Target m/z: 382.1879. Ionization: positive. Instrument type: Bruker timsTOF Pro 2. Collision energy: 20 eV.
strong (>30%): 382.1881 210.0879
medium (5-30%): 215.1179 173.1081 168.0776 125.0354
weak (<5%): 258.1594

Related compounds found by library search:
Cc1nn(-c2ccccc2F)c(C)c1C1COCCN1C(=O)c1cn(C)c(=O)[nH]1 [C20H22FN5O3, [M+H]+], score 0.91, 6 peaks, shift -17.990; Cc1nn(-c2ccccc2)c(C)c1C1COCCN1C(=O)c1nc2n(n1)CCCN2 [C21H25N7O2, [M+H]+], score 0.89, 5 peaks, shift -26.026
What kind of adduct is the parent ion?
[M+H]+
Predicted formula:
C20H23N5O3
Please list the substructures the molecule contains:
amide, benzene ring, morpholine, imidazole, pyrazole
What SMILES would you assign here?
Cc1nn(-c2ccccc2)c(C)c1C1COCCN1C(=O)c1cn(C)c(=O)[nH]1
What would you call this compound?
4-[3-(3,5-dimethyl-1-phenyl-1H-pyrazol-4-yl)morpholine-4-carbonyl]-1-methyl-2,3-dihydro-1H-imidazol-2-one
